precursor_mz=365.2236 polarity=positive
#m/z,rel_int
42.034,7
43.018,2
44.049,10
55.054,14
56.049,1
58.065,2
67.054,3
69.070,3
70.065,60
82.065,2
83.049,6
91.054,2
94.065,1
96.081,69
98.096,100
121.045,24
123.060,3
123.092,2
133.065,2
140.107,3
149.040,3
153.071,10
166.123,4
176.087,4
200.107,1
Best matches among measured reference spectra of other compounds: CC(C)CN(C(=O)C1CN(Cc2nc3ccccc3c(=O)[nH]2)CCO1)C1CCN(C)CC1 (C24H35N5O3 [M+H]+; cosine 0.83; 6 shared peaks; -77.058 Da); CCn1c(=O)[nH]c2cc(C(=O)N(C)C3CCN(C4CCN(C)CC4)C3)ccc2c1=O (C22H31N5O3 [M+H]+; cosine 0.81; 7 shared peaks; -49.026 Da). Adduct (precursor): [M+H]+. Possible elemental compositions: C20H29FN2O3 (+0.3 ppm), C16H28N8S (+1.5 ppm), C15H33ClN6S (-3.5 ppm), C15H29F5N2O2 (+3.9 ppm), C18H34FO4P (-4.3 ppm); 17 CHNOPSFCl formulas within 5 ppm. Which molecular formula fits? C20H29FN2O3. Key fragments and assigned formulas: 153.071 C9H10FO+; 121.045 C8H6F+; 98.096 C6H12N+; 96.081 C6H10N+; 70.065 C4H8N+; 55.054 C4H7+; 44.049 C2H6N+; 42.034 C2H4N+. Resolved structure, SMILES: COC(C)(C(=O)NC1CCN(CC2CCOC2)CC1)c1ccccc1F. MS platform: Orbitrap ID-X. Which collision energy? NCE 60%.
